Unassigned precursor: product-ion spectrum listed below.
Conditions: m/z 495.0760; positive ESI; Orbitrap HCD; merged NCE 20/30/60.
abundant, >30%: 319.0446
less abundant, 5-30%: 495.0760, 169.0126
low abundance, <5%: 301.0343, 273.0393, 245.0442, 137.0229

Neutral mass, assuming [M+H]+: 495.0760 - 1.0073 = 494.0687 Da.
5 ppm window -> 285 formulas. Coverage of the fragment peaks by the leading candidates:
C20H13F3N4O8 +0.4 ppm, 100%
C22H10F4N8S +0.4 ppm, 100%
C26H14N4O5S +0.5 ppm, 100%
C21H18O14 -1.9 ppm, 100%
Tie-break: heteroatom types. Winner C21H18O14 (-1.9 ppm, RDBE 13); runner-up C20H13F3N4O8 needs more element kinds.
Going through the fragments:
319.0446 C15H11O8+, loss of an anhydro-hexuronic acid (C6H8O6)
273.0393 C14H9O6+, loss of C7H10O8
Here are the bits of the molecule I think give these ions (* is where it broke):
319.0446 *Oc1c(O)cc(O)c2c(=O)c(O)c(-c3ccc(O)c(O)c3)oc12
Final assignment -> Hibifolin, C21H18O14, Oc1cc(-c2oc3c(OC4OC(C(=O)O)C(O)C(O)C4O)c(O)cc(O)c3c(=O)c2O)ccc1O
Based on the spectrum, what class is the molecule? Phenylpropanoids and polyketides / Flavonoids
